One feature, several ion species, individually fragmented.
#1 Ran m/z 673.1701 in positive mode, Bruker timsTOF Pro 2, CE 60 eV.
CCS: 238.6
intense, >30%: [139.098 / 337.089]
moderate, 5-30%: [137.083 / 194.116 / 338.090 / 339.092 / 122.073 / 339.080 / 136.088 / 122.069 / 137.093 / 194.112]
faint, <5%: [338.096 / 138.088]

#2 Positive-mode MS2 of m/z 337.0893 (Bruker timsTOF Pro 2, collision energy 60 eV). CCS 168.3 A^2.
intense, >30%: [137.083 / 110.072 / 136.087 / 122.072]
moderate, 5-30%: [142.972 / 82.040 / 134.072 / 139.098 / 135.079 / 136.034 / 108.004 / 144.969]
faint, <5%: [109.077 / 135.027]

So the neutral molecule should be 336.0814 from 673.1701 as [2M+H]+, 336.0820 from 337.0893 as [M+H]+.
Provide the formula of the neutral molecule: C15H17ClN4OS. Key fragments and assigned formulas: from the [2M+H]+ precursor, 337.089 C15H18ClN4OS+, 139.098 C6H11N4+, 137.083 C6H9N4+, 122.069 C6H8N3+. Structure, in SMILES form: c1(CNC(=O)C(C)Sc2ccc(Cl)cc2)nnc2n1CCC2.
